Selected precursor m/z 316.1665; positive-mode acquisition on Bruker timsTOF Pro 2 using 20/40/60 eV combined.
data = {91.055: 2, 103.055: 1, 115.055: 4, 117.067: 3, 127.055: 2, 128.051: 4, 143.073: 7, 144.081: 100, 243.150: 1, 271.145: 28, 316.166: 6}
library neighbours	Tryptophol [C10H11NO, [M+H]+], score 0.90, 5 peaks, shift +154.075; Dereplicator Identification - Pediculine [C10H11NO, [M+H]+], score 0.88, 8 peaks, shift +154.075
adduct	[M+H]+
neutral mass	315.1583
formula	C17H21N3O3
rdbe	9
smiles	C1C(OC)CN(C(=O)Cn2c(C)cc3ccccc32)C1C(N)=O
name	(2S,4S)-4-methoxy-1-[2-(2-methyl-1H-indol-1-yl)acetyl]pyrrolidine-2-carboxamide
